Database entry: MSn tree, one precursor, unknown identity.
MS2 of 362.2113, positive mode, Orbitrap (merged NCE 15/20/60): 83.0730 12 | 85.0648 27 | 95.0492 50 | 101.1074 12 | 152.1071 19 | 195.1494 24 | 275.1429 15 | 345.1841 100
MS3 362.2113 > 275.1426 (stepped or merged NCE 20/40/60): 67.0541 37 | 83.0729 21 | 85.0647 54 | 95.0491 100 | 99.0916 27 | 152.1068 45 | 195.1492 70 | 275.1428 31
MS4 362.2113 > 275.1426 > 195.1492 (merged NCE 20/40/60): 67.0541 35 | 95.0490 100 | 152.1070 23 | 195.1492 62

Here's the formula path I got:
C16H32N3O4S+ -(C4H9NO)-> C12H23N2O3S+ -(CH4O2S)-> C11H19N2O+
- By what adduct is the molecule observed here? [M+NH4]+
- So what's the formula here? C16H28N2O4S
- Structure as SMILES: CC(C)C(=O)N1CCCN(C(=O)C2(S(C)(=O)=O)CCCC2)CC1
